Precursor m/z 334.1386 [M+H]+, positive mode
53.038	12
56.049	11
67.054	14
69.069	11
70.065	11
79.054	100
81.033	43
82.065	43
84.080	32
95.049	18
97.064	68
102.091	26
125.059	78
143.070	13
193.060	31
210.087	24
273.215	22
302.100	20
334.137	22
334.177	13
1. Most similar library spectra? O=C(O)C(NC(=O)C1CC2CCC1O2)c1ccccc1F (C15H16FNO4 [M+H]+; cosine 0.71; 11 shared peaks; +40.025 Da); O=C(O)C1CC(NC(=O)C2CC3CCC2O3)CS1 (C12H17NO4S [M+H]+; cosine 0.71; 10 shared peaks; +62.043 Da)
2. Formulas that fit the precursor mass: C17H20FN3OS (+0.6 ppm), C19H24ClNS (-1.4 ppm), C13H23ClF3NO3 (-1.6 ppm), C16H19N3O5 (-3.4 ppm); 25 CHNOPSFCl formulas within 5 ppm
3. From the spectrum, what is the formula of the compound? C16H19N3O5
4. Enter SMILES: O=C(NC1C2CN(C(=O)c3coc(=O)[nH]3)CC21)C1CC2CCC1O2
5. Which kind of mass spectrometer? Orbitrap ID-X
6. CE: merged NCE 20/30/60
